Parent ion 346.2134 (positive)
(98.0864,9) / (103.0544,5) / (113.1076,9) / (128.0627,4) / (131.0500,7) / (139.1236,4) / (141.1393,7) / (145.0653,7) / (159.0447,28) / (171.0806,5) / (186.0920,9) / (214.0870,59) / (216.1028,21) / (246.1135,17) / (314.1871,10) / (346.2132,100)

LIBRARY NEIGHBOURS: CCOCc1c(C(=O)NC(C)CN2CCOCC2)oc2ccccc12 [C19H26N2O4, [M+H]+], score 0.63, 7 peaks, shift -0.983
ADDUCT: [M+H]+
CANDIDATE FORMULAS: C19H27N3O3 (+2.6 ppm), C9H25F2N9O3 (+3.7 ppm), C14H27F4N3O2 (+6.3 ppm), C12H24FN9O2 (+7.0 ppm), C14H25F2N7O (-7.9 ppm); 27 CHNOPSFCl formulas within 10 ppm
FORMULA: C19H27N3O3
FRAGMENTS: 216.1028 C13H14NO2+; 214.0870 C13H12NO2+; 159.0447 C10H7O2+
SMILES: COCc1c(C(=O)NC(C)CN2CCN(C)CC2)oc2ccccc12
INSTRUMENT: Bruker timsTOF Pro 2
COLLISION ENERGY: stepped 20/40/60 eV
CCS: 185.2
